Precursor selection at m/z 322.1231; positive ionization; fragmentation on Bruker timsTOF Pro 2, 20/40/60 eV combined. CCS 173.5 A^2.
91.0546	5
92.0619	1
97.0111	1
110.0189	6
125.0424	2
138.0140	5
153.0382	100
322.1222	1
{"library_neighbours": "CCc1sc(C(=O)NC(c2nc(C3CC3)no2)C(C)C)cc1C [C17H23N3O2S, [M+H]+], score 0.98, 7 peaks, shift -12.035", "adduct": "[M+H]+", "candidate_formulas": "C9H18F3N3O6 (+3.3 ppm), C15H19N3O3S (+3.5 ppm), C17H17F2NO3 (-5.7 ppm); 53 CHNOPSFCl formulas within 10 ppm", "formula": "C15H19N3O3S", "fragments": "153.0382 C8H9OS+, 110.0189 C6H6S+", "smiles": "CCc1sc(C(=O)NC2(c3ncon3)CCOCC2)cc1C"}
